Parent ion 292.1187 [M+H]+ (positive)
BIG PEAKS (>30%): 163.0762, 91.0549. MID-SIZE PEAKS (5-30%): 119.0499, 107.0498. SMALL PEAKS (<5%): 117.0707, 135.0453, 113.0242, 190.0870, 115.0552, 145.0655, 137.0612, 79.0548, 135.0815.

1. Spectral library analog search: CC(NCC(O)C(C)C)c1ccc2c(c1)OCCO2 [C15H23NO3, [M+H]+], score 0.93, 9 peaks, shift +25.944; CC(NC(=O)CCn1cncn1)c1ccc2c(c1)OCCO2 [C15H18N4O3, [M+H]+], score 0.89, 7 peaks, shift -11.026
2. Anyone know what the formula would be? C15H17NO5
3. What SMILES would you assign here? O1CCOc2cc(CCNC(=O)C3CC3C(=O)O)ccc21
4. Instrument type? Bruker timsTOF Pro 2
5. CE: 40 eV
6. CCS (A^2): 166.1
